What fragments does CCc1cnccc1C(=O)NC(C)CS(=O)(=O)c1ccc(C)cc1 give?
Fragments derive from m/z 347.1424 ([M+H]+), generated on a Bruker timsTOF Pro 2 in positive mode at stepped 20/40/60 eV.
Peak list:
strong (>30%): 347.1446
medium (5-30%): 93.0578 106.0656 120.0813 121.0884 134.0608 134.0970
weak (<5%): 118.0656 135.0595 149.1110 163.0871
Collision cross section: 187.7
